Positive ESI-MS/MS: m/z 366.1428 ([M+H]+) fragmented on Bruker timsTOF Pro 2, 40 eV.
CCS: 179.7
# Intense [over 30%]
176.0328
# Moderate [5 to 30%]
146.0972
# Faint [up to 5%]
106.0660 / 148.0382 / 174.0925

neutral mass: 365.1351
fragments: 176.0328 C7H5F3NO+
formula: C18H18F3N3O2
rdbe: 10
groups: amide; lactam; benzene ring; trifluoromethyl
smiles: Cn1cc(C(=O)NC2CCCN(c3ccccc3)C2=O)c(C(F)(F)F)c1
